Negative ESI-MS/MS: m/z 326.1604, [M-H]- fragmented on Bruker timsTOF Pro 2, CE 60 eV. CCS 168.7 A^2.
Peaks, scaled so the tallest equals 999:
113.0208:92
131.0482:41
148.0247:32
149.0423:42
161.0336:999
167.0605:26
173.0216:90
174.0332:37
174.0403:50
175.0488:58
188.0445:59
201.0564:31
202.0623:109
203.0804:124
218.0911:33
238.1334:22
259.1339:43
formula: C15H20F3N5
fragments: 218.0911 C9H11F3N3-; 203.0804 C9H10F3N2-; 188.0445 C7H5F3N3-; 175.0488 C7H6F3N2-; 174.0403 C7H5F3N2-; 161.0336 C6H4F3N2-; 148.0247 C5H3F3N2-
rdbe: 7
smiles: FC(F)(F)c1cc(C2CCCN(CCCc3cn[nH]c3)C2)n[nH]1
name: 1-[3-(1H-pyrazol-4-yl)propyl]-3-[5-(trifluoromethyl)-1H-pyrazol-3-yl]piperidine
